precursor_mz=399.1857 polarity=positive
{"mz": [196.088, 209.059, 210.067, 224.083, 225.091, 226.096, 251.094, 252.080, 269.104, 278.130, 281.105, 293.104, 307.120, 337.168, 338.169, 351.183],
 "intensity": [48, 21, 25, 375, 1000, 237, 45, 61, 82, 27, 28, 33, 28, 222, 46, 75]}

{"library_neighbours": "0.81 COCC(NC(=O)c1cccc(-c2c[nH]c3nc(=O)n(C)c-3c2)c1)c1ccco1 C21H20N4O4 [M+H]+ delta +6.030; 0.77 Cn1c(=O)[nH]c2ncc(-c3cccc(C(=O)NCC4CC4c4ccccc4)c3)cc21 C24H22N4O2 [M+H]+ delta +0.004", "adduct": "[M+H]+", "candidate_formulas": "C16H30O11 (-1.0 ppm), C21H26N4O2S (+2.0 ppm), C16H24ClFN8O (+9.7 ppm); 102 CHNOPSFCl formulas within 10 ppm", "formula": "C21H26N4O2S", "groups": "amide, thioether, benzene ring, pyridine, imidazole", "smiles": "CCC(CC)(CNC(=O)c1cccc(-c2c[nH]c3nc(=O)n(C)c-3c2)c1)SC", "instrument": "Bruker timsTOF Pro 2", "collision_energy": "60 eV", "ccs": "215.5"}
